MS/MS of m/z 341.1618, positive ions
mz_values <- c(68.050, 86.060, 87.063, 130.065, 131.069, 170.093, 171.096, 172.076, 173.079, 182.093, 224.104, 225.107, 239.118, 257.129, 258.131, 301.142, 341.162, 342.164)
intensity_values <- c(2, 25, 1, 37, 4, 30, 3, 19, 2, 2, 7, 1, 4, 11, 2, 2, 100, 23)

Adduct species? [M+H]+
What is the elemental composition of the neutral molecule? C18H20N4O3
Major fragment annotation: 257.129 C15H17N2O2+; 239.118 C15H15N2O+; 224.104 C10H14N3O3+; 172.076 C11H10NO+; 170.093 C7H12N3O2+; 130.065 C9H8N+; 86.060 C4H8NO+
What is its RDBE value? 11
Suggested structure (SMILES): Cc1noc(C2CC(O)CN2C(=O)CCn2ccc3ccccc32)n1
MS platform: Bruker timsTOF Pro 2
Collision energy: 20 eV
CCS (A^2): 176.6
